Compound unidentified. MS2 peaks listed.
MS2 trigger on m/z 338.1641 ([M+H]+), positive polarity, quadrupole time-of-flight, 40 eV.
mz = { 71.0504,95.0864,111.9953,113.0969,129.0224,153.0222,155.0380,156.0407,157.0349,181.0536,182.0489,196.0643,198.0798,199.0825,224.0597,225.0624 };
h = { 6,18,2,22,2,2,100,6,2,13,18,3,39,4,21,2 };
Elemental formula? C17H24ClN3O2. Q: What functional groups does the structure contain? amide; aniline nitrogen; pyridine; piperazine; aryl chloride. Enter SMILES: CCC1OCCCC1C(=O)N1CCN(c2ncccc2Cl)CC1.
